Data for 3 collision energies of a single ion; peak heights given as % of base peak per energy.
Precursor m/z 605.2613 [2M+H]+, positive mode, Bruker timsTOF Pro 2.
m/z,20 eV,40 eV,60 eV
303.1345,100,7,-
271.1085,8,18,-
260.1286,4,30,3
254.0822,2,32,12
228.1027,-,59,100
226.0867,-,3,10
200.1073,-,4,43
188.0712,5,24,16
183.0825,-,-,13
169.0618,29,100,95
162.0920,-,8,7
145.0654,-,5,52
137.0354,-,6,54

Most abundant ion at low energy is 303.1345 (C16H19N2O4+); at high energy it is 228.1027 (C14H14NO2+).
1. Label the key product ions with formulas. 303.1345 C16H19N2O4+, 271.1085 C15H15N2O3+, 260.1286 C15H18NO3+, 254.0822 C15H12NO3+, 228.1027 C14H14NO2+, 188.0712 C11H10NO2+, 183.0825 C13H11O+, 169.0618 C7H9N2O3+
2. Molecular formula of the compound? C16H18N2O4
3. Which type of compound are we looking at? Benzenoids / Phenol ethers
4. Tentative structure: COC(=O)C1=C(C)NC(=O)NC1C=Cc1ccccc1OC
